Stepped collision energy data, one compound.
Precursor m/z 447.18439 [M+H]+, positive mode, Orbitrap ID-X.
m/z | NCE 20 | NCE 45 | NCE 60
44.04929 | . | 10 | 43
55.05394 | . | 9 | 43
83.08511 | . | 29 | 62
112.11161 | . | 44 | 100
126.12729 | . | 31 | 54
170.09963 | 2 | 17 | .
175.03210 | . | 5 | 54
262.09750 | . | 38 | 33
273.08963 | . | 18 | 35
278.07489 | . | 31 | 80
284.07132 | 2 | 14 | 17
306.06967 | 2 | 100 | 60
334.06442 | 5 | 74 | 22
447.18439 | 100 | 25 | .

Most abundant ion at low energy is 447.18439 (C25H27N4O2S+); at high energy it is 112.11161 (C7H14N+).
Give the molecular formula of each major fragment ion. 334.06442 C18H12N3O2S+, 306.06967 C17H12N3OS+, 278.07489 C16H12N3S+, 262.09750 C16H12N3O+, 175.03210 C9H7N2S+, 170.09963 C9H16NS+, 126.12729 C8H16N+, 112.11161 C7H14N+
Which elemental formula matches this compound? C25H26N4O2S
Identify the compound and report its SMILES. CN(C(=O)CSC1=Nc2ccccc2C2=NC(c3ccccc3)C(=O)N12)C1CCCCC1
